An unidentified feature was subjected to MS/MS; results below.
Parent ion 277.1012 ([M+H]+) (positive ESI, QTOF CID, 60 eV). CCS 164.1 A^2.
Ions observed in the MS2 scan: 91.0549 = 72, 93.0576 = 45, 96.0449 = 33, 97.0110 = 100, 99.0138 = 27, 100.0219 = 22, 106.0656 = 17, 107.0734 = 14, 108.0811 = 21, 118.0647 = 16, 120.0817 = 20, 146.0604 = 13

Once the [M+H]+ adduct is accounted for, M = 277.1012 - 1.0073 = 276.0939 Da.
My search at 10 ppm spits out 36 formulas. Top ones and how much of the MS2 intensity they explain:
C11H17FN2O3S -1.7 ppm, 97%
C14H16N2O2S +2.4 ppm, 100%
C11H14F2N2O4 +6.4 ppm, 97%
C7H13FN8OS +8.0 ppm, 100%
Rather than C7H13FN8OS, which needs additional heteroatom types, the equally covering C14H16N2O2S is selected (+2.4 ppm, RDBE 8).
So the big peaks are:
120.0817 C8H10N+, loss of C6H7NO2S
118.0647 C8H8N+, loss of C6H9NO2S
108.0811 C7H10N+, loss of C7H7NO2S
106.0656 C7H8N+, loss of C7H9NO2S
100.0219 C4H6NS+, loss of C10H11NO2
99.0138 C4H5NS+, loss of C10H12NO2
96.0449 C5H6NO+, loss of C9H11NOS
93.0576 C6H7N+, loss of C8H10NO2S
91.0549 C7H7+, loss of C7H10N2O2S
We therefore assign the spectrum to Cc1ccc(NC(=O)CSCc2cc(C)on2)cc1, a compound of formula C14H16N2O2S.
